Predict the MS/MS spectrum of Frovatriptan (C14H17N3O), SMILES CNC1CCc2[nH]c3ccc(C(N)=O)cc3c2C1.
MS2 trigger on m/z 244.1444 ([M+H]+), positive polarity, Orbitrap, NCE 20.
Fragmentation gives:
187.0865	51
213.1021	999
244.1443	25
